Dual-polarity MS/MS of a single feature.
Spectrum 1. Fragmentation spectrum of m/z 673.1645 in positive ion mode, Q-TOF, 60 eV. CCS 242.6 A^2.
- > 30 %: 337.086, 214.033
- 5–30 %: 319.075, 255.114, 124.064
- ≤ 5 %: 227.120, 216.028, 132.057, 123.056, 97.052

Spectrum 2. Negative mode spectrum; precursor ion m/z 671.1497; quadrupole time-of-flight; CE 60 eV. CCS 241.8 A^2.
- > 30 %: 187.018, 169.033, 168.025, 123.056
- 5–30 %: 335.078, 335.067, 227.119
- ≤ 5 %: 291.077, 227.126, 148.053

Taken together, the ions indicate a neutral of 336.0786 from 673.1645 as [2M+H]+, 336.0785 from 671.1497 as [2M-H]-.
FORMULA: C15H16N2O5S
FRAGMENTS: from the [2M-H]- precursor, 187.018 C6H7N2O3S-, 169.033 C8H9O2S-, 123.056 C6H7N2O-
SMILES: Cc1cc(C)c(S(=O)(=O)Nc2ccc(=O)n(C)c2)cc1C(=O)O
